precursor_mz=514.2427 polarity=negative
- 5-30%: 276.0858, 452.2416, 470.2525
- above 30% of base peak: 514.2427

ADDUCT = [M-H]-
CANDIDATE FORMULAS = C26H43Cl2N3OS (-0.8 ppm), C19H40Cl2FN9S (+2.2 ppm), C28H37NO8 (-3.8 ppm), C15H35F5N9O3P (-4.1 ppm); 101 CHNOPSFCl formulas within 5 ppm
FORMULA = C28H37NO8
CLASS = Organic acids and derivatives > Carboxylic acids and derivatives > Amino acids, peptides, and analogues
SMILES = OC1Cc2c(O)cc3c(c2OC1(C)CCC=C(C)CCC=C(C)C)CN(C(CCC(=O)O)C(=O)O)C3=O
INSTRUMENT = Orbitrap ID-X
COLLISION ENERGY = NCE 20
